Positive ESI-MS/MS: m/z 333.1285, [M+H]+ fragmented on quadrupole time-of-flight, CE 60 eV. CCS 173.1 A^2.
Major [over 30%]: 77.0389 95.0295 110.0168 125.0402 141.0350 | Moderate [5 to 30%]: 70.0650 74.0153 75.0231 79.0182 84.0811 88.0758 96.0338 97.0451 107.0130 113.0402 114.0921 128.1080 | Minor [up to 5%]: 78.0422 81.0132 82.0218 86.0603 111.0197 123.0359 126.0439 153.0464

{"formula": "C14H21FN2O4S", "smiles": "N1(C(C)CNS(=O)(=O)c2ccc(OC)c(F)c2)CCOCC1"}
